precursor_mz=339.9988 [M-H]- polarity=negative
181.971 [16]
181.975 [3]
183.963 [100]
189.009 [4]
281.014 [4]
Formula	C13H12ClN3O2S2
Smiles	C1COC(C(=O)Nc2ccc(Sc3nncs3)c(Cl)c2)C1
Instrument	Bruker timsTOF Pro 2
Collision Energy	60 eV
Ccs	178.1
